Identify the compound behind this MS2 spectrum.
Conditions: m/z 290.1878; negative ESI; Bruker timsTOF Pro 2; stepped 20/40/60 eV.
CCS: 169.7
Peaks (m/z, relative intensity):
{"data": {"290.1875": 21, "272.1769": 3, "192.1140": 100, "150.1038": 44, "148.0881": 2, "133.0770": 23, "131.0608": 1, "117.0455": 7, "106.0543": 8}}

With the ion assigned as [M-H]-, the free molecule has mass 290.1878 + 1.0073 = 291.1951.
Even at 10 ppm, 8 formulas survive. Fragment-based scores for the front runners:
C16H25N3O2 +1.4 ppm, 100%
C11H26ClN7 +4.3 ppm, 53%
C9H22FN9O +6.7 ppm, 82%
C14H24F3N3 +9.8 ppm, 81%
Chosen: C16H25N3O2. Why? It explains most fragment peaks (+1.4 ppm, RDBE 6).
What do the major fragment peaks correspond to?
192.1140 C10H14N3O-, loss of C6H10O
150.1038 C8H12N3-, loss of C8H12O2
133.0770 C8H9N2-, loss of C8H15NO2
117.0455 C7H5N2-, loss of C9H19NO2
106.0543 C6H6N2-, loss of C10H18NO2
Substructure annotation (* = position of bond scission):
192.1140 *CC(=O)N1CCCCC1c1ncc[nH]1
150.1038 *N1CCCCC1c1ncc[nH]1
133.0770 *CCCCC(*)c1ncc[nH]1
106.0543 *CCC(*)c1ncc[nH]1
So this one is 2-(1-hydroxycyclohexyl)-1-[2-(1H-imidazol-2-yl)piperidin-1-yl]ethan-1-one, C16H25N3O2, with SMILES C1CCC(c2ncc[nH]2)N(C(=O)CC2(O)CCCCC2)C1.
